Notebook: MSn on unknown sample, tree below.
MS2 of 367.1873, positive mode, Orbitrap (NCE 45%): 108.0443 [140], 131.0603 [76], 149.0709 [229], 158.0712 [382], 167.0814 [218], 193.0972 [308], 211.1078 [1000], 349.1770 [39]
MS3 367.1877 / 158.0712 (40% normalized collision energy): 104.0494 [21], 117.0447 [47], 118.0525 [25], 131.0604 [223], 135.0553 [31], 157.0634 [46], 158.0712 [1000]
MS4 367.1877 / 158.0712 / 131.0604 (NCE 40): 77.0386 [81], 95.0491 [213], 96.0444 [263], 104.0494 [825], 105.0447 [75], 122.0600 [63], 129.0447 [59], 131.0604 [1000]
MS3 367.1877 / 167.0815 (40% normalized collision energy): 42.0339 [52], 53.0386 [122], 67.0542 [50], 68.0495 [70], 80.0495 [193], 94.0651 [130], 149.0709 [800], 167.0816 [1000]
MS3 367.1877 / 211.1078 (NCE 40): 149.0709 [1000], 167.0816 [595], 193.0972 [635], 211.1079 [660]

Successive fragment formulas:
C19H23N6O2+, minus C10H15N3O2 gives C9H8N3+, minus CHN gives C8H7N2+
C19H23N6O2+, minus C11H12N4 gives C8H11N2O2+
Anyone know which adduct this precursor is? [M+H]+. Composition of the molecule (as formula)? C19H22N6O2. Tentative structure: CC1Cc2c(C(=O)NCc3cccnc3-n3ccnc3)nn(C)c2C(C)O1.
